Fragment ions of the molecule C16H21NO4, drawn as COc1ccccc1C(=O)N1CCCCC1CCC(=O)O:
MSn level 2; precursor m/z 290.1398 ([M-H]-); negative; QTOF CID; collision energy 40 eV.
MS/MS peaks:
mz=290.1389, int=5.2
mz=258.1132, int=7.7
mz=136.0392, int=16.0
mz=131.0384, int=4.6
mz=118.0289, int=11.2
mz=105.0356, int=7.7
mz=93.0353, int=100.0
mz=77.0396, int=18.6
